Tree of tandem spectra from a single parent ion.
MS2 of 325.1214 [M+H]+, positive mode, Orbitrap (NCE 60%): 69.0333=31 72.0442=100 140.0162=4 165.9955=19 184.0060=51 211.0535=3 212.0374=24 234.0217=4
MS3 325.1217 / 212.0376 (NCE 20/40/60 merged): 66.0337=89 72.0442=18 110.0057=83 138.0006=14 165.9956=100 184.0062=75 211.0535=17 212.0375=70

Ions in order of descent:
C15H21N2O4S+, minus C6H11NO gives C9H10NO3S+
1. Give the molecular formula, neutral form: C15H20N2O4S
2. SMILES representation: C(C)OC(=O)c1c(NC(=O)C2CC2)sc(C(=O)N(C)C)c1C
